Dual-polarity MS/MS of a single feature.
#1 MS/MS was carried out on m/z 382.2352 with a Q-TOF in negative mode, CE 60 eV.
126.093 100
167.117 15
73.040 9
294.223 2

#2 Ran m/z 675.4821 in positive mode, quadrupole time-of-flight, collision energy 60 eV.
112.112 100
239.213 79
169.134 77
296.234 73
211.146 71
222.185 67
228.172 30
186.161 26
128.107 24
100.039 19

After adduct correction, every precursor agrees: 337.2370 from 382.2352 as [M+HCOO]-; 337.2374 from 675.4821 as [2M+H]+.
Question: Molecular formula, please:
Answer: C18H31N3O3
Question: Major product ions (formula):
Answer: from the [M+HCOO]- precursor, 167.117 C9H15N2O-; 126.093 C7H12NO-; 73.040 C2H5N2O-
Question: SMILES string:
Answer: O=C(C)NCC(=O)NCC1CCC(NC(=O)CC2CCCC2)CC1
